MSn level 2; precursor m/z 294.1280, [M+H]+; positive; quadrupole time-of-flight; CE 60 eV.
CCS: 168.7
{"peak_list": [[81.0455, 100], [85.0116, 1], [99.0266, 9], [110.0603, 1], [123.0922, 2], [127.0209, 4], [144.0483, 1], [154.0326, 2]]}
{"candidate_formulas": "C14H19N3O2S (+3.2 ppm), C12H21FNO4P (+5.1 ppm), C16H17F2NO2 (-6.9 ppm); 28 CHNOPSFCl formulas within 10 ppm", "formula": "C14H19N3O2S", "smiles": "CC(C)n1ccc(CN2C(=O)CC3(CCSC3)C2=O)n1"}
